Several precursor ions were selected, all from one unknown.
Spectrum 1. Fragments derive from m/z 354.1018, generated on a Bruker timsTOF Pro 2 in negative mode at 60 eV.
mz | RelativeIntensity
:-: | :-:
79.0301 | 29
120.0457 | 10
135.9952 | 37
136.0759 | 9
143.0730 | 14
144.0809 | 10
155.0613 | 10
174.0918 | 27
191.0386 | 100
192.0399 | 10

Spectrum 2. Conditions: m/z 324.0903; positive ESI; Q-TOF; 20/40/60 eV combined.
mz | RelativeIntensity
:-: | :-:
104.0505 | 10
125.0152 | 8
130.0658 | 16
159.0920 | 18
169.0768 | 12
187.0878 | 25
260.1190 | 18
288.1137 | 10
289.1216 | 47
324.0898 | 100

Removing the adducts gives 355.1091 from 354.1018 as [M-H]-; 355.1092 from 324.0903 as [M+H-CH3OH]+.
FORMULA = C19H18ClN3O2
FRAGMENTS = from the [M-H]- precursor, 191.0386 C10H8ClN2-; 155.0613 C10H7N2-; 136.0759 C8H10NO-; 120.0457 C7H6NO-; 79.0301 C4H3N2-
SMILES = COCc1cccc(NC(=O)c2n[nH]c(-c3ccc(Cl)cc3)c2C)c1
